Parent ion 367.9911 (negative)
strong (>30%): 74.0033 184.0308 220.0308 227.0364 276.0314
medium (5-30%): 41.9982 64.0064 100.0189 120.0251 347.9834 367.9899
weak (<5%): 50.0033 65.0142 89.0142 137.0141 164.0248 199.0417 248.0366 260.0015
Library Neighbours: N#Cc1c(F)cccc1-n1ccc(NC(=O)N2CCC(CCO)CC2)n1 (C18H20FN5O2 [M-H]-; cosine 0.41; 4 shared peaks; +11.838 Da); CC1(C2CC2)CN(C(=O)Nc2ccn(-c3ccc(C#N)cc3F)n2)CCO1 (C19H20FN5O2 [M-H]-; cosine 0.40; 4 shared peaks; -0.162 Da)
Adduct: [M-H]-
Neutral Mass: 368.9996
Formula: C14H7Cl2F2N5O
Fragments: 347.9834 C14H5Cl2FN5O-; 276.0314 C14H3FN5O-; 184.0308 C10H3FN3-; 164.0248 C10H2N3-; 41.9982 CNO-
Smiles: O=c1c(Cl)c(Cl)cnn1-c1cc(Nc2c(F)cccc2F)ncn1
Instrument: Orbitrap ID-X, MSn scans merged into one pseudo-MS2
Collision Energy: stepped or merged NCE 15/20/30/40/60
